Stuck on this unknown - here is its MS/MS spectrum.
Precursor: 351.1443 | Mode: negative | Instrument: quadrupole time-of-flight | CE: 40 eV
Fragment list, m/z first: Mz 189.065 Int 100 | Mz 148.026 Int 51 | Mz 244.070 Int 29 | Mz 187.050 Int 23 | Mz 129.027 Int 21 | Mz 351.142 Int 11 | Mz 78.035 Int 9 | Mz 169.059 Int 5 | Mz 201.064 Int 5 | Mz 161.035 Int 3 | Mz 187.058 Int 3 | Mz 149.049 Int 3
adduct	[M-H]-
formula	C17H19F3N4O
groups	amide, pyridine, imidazole, trifluoromethyl
smiles	CCc1cnccc1C(=O)NCC1CCc2nc(C(F)(F)F)cn2C1
